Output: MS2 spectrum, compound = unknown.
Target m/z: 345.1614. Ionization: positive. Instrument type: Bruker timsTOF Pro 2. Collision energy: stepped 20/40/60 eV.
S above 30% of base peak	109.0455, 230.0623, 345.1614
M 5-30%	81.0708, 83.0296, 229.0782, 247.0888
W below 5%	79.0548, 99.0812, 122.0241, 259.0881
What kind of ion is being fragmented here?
[M+H]+
What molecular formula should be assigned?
C19H21FN2O3
Structure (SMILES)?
O=C(NC1CCCOCC1)c1cccnc1OCc1ccccc1F
